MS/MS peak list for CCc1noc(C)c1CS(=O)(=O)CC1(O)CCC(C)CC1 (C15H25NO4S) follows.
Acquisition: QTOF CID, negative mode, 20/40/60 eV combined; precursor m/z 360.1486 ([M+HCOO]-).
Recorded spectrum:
63.9626 / 20 = O2S-; 78.9860 / 100 = CH3O2S-; 78.9891 / 41; 138.0918 / 20
Ion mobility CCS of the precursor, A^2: 183.1
